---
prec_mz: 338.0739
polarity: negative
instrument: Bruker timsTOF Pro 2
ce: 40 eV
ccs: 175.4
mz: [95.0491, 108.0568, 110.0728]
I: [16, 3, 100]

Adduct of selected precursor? [M-H]-. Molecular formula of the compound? C15H18ClN3O2S. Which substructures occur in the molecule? amide; methoxy; thioether; benzene ring; pyrazole; aryl chloride. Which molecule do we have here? 2-{[(2-chloro-5-methoxyphenyl)methyl]sulfanyl}-N-(1,3-dimethyl-1H-pyrazol-5-yl)acetamide. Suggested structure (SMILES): C(SCC(=O)Nc1cc(C)nn1C)c1cc(OC)ccc1Cl.
